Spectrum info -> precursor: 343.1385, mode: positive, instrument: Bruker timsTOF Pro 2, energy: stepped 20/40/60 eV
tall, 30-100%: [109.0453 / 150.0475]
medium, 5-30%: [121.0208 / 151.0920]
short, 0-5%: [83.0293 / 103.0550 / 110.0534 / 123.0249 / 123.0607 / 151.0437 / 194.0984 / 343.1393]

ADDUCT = [M+H]+
FORMULA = C15H17F3N4O2
FRAGMENTS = 151.0920 C10H12F+, 150.0475 C4H6F2N3O+, 123.0607 C8H8F+, 121.0208 C3H3F2N2O+, 109.0453 C7H6F+
DIAGNOSTIC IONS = 109.0453 = fluorobenzyl
SMILES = CC(C)(CNC(=O)NCc1nc(C(F)F)no1)c1ccc(F)cc1
